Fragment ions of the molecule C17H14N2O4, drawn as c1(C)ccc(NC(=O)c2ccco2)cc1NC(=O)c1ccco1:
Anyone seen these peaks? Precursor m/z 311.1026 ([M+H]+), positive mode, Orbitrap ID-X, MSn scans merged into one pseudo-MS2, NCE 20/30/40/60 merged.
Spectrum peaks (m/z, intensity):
STRONG (over 30%): 311.103 243.077 95.013. MEDIUM (5 to 30%): 293.092 215.082 200.071 199.087 175.050 147.055 144.081 132.044 79.054 77.038 69.033. WEAK (up to 5%): 172.076 104.049.
